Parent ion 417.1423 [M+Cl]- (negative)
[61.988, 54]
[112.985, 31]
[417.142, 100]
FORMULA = C17H21F3N6O
SMILES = O=C(NCc1ccnc(-n2ccnc2)c1)NCC1CCN(CC(F)(F)F)C1
INSTRUMENT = Orbitrap ID-X
COLLISION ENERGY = NCE 20
